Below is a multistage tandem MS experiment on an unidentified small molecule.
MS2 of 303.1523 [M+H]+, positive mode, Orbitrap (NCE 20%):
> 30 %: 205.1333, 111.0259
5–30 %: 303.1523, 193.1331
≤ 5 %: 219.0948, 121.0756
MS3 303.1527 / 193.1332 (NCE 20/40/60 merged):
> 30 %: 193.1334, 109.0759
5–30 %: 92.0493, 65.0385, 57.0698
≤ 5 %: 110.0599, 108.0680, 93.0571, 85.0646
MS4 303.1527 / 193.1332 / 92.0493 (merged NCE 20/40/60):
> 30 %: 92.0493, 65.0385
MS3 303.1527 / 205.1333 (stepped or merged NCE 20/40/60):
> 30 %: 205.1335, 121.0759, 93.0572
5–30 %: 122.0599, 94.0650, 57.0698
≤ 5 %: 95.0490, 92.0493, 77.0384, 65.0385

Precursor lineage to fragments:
C17H23N2OS+, minus C6H6S gives C11H17N2O+, minus C5H11NO gives C6H6N+
C17H23N2OS+, minus C5H6S gives C12H17N2O+
What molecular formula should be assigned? C17H22N2OS
Structure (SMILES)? CCCCC(=O)Nc1ccc(NCc2ccc(C)s2)cc1
Proper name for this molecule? N-(4-{[(5-methyl-2-thienyl)methyl]amino}phenyl)pentanamide
